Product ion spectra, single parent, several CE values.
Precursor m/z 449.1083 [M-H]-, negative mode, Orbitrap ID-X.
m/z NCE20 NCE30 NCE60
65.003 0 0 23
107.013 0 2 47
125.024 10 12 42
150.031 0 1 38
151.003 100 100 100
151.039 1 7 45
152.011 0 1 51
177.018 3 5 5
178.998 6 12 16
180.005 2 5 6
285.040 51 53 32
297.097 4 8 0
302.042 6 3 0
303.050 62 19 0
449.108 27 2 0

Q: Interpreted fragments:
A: 303.050 C15H11O7-, 285.040 C15H9O6-, 178.998 C8H3O5-, 152.011 C7H4O4-, 151.039 C8H7O3-, 151.003 C7H3O4-, 150.031 C8H6O3-, 125.024 C6H5O3-
Q: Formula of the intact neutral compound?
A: C21H22O11
Q: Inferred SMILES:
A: CC1OC(OC2C(=O)c3c(O)cc(O)cc3OC2c2ccc(O)c(O)c2)C(O)C(O)C1O
Q: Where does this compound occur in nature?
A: Smilax glabra, Vitis vinifera, Hypericum perforatum, Engelhardia roxburghiana and others
